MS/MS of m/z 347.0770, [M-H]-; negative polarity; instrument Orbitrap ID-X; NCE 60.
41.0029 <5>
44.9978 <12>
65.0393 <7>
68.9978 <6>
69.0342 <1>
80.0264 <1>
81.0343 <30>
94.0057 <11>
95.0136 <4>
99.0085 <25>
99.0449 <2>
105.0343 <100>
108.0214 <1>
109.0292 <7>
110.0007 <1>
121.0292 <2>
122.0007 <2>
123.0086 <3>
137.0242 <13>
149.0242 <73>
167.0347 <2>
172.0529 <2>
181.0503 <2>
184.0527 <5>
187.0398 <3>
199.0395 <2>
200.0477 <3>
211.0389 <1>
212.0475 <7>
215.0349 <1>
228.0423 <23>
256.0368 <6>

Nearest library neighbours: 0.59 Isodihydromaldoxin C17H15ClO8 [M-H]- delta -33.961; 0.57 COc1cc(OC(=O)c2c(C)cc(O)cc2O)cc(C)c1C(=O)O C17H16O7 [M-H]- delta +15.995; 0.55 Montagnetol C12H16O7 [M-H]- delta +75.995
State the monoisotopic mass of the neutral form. 348.0845
Candidate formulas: C17H16O8 (-0.7 ppm), C9H18ClFN4O7 (-1.5 ppm), C15H16ClF3N2O2 (-2.8 ppm); 58 CHNOPSFCl formulas within 5 ppm
Neutral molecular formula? C17H16O8
Best-matching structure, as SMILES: COC(=O)c1c(O)cc(C)cc1Oc1c(OC)cc(O)cc1C(=O)O
